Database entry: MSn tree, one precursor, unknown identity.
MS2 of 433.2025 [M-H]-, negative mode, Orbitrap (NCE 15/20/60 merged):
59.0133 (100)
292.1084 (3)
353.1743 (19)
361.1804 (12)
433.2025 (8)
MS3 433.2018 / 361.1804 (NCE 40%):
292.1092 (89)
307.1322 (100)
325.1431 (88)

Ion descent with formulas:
C24H30FO6-, minus FH5O3 gives C24H25O3-
Which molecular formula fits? C24H31FO6. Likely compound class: Pregnane steroids. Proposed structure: CC(=O)OCC(=O)C1(O)C(C)CC2C3CCC4=CC(=O)C=CC4(C)C3(F)C(O)CC21C. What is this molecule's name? Dexamethasone acetate.
